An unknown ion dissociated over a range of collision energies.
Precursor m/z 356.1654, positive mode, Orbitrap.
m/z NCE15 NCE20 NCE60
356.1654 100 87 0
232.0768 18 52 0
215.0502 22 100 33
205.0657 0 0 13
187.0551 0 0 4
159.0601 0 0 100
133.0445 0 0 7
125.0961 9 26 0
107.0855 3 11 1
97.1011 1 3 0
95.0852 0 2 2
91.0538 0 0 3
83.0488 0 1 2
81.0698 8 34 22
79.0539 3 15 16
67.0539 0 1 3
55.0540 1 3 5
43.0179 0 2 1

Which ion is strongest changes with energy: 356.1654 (C21H23FNO3+) at the low end, 159.0601 (C11H8F+) at the high end.
What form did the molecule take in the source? [M+H]+. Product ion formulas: 232.0768 C13H11FNO2+, 215.0502 C13H8FO2+, 159.0601 C11H8F+, 125.0961 C8H13O+, 107.0855 C8H11+, 81.0698 C6H9+, 79.0539 C6H7+. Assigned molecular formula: C21H22FNO3. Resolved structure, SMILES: O=C(NC1CCC12CCOCC2)c1cccc(Oc2ccc(F)cc2)c1.
